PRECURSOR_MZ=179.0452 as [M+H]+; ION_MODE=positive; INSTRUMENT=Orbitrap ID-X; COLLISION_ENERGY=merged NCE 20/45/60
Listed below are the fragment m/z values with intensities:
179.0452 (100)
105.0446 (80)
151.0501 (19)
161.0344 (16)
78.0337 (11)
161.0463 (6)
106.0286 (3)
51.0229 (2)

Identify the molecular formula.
C8H6N2O3
Structural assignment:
O=C(O)c1cccc2[nH]c(=O)[nH]c12
